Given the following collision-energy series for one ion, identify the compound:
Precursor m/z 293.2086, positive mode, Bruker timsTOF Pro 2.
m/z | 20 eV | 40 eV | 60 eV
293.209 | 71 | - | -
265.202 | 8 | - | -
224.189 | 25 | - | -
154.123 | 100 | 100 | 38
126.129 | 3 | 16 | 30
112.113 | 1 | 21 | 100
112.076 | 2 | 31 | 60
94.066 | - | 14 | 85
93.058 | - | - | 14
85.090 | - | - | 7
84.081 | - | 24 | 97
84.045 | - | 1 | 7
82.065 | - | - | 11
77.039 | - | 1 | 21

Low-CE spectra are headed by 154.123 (C9H16NO+); high-CE spectra are headed by 112.113 (C7H14N+).
{"adduct": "[M+H]+", "formula": "C14H24N6O", "smiles": "CC(C)N1CCC(C(=O)N2CCCC2c2nnn[nH]2)CC1", "name": "1-(propan-2-yl)-4-[2-(1H-1,2,3,4-tetrazol-5-yl)pyrrolidine-1-carbonyl]piperidine"}
